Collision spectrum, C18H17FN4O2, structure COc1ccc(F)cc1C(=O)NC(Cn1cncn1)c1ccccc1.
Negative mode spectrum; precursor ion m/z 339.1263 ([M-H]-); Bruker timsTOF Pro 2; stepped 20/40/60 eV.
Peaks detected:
68.026 100%
95.030 11%
270.094 37%
339.127 38%
Collision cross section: 178.4
